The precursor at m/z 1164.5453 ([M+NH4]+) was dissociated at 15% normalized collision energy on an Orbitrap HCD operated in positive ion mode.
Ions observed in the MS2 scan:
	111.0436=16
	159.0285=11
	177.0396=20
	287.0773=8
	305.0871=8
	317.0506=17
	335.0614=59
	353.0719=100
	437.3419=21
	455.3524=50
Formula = C54H82O26
Smiles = CC1OC(OC2C(OC3C(OC4C(OC5CCC6(C)C(CCC7(C)C6CC=C6C8CC(C)(C(=O)O)CCC8(C)CCC67C)C5(C)CO)OC(C(=O)O)C(O)C4O)OC(C(=O)O)C(O)C3O)OC(C(=O)O)C(O)C2O)C(O)C(O)C1O
